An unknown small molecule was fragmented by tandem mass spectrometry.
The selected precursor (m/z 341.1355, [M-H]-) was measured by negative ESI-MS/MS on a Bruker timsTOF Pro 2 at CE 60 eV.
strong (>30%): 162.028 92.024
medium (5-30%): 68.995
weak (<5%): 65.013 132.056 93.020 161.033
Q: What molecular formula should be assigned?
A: C14H17F3N6O
Q: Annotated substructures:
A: methoxy, piperidine, pyrimidine, trifluoromethyl
Q: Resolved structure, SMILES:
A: COCc1n[nH]c(C2CCCCN2c2nccc(C(F)(F)F)n2)n1
Q: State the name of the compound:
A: 2-{2-[3-(methoxymethyl)-1H-1,2,4-triazol-5-yl]piperidin-1-yl}-4-(trifluoromethyl)pyrimidine
